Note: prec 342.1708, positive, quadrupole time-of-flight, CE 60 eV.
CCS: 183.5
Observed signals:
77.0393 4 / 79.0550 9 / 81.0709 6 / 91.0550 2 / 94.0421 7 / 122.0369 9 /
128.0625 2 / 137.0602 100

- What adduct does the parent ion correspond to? [M+H]+
- Which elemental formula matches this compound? C20H23NO4
- Putative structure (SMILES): CCc1cc(C)c(C(=O)N2CCC(C(=O)O)(c3ccccc3)CC2)o1
